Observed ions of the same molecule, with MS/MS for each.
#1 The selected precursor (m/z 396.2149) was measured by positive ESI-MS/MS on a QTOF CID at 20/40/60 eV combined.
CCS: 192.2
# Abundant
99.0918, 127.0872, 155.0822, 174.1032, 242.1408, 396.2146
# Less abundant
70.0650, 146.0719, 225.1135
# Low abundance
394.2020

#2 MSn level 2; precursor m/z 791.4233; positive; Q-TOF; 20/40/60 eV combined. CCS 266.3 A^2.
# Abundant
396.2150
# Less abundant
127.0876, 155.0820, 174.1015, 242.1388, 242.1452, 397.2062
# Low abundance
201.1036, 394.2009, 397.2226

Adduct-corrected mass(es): 395.2076 from 396.2149 as [M+H]+; 395.2080 from 791.4233 as [2M+H]+.
Determine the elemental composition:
C20H25N7O2
Exercise: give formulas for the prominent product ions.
from the [M+H]+ precursor, 242.1408 C13H16N5+, 174.1032 C10H12N3+, 155.0822 C7H11N2O2+, 127.0872 C6H11N2O+, 99.0918 C5H11N2+
What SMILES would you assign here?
CC(C(=O)Nc1nc2ccccc2n1CCCn1ccnc1)N1CCNCC1=O
